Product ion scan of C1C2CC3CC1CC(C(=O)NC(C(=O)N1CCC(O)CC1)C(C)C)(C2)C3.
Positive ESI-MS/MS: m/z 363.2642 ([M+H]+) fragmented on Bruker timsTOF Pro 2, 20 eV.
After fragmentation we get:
* 84.081 -> 4
* 102.091 -> 100
* 234.186 -> 9
* 262.180 -> 39
* 363.265 -> 7
